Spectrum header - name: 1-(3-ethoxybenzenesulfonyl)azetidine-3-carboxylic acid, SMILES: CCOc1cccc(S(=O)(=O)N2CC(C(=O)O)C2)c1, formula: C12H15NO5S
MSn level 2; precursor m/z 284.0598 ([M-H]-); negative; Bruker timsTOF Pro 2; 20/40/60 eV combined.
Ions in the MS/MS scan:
92.026[51] [C6H4O-] 93.034[40] [C6H5O-] 109.029[143] 121.067[21] [C8H9O-] 156.996[40] [C6H5O3S-] 185.027[100] [C8H9O3S-] 240.070[999] [C11H14NO3S-] 284.060[37] [C12H14NO5S-]
